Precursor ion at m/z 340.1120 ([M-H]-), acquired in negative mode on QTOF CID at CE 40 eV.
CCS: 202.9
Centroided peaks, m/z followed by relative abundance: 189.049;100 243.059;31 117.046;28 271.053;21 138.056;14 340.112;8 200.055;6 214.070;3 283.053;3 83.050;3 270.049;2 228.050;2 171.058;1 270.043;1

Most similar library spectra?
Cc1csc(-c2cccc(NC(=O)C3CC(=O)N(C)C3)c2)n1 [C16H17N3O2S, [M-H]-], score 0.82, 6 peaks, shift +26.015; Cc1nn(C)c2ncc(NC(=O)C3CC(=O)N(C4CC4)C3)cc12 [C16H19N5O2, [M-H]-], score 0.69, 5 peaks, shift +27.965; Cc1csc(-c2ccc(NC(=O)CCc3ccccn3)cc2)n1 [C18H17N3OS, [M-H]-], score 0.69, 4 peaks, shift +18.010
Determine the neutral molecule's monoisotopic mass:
341.1198
MolecularFormula:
C18H19N3O2S
Structure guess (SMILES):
Cc1csc(-c2ccc(NC(=O)C3CC(=O)N(C4CC4)C3)cc2)n1
Best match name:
1-cyclopropyl-N-[4-(4-methyl-1,3-thiazol-2-yl)phenyl]-5-oxopyrrolidine-3-carboxamide
